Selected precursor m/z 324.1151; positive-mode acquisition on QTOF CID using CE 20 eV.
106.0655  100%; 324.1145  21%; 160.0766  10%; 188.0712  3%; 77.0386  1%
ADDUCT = [M+H]+
CANDIDATE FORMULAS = C12H22ClN3O3S (+2.4 ppm), C18H14FN3O2 (+2.5 ppm), C10H15F6N3O2 (+3.0 ppm); 55 CHNOPSFCl formulas within 10 ppm
FORMULA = C18H14FN3O2
SMILES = N#Cc1ccc(F)c(NC(=O)C2CC(=O)N(c3ccccc3)C2)c1
